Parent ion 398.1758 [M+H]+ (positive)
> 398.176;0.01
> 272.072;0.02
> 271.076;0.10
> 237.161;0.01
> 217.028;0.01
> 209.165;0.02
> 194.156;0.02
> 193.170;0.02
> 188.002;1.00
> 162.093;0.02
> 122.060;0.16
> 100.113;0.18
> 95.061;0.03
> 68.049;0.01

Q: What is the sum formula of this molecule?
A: C18H27N3O5S
Q: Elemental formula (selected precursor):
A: C18H28N3O5S+
Q: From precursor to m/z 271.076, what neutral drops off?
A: C7H13NO
Q: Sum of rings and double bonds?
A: 7
Q: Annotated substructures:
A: amide, sulfonamide, piperidine, furan
Q: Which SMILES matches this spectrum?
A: O=S(N)(=O)c1cc(C(=O)N2CCC(C(=O)N3CCCC(C)C3)CC2)c(C)o1
Q: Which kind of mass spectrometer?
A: Bruker timsTOF Pro 2
Q: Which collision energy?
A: 40 eV
